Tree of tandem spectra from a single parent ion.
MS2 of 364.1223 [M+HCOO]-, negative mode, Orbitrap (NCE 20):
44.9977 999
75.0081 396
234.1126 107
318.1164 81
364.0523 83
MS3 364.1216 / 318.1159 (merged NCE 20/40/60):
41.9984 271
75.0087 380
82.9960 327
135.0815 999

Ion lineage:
C18H22NO5S-, minus CH2O2 gives C17H20NO3S-
Question: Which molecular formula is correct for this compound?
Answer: C17H21NO3S
Question: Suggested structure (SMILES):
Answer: c1cc(C(C)C)ccc1OCC(=O)NCC(O)c1cccs1
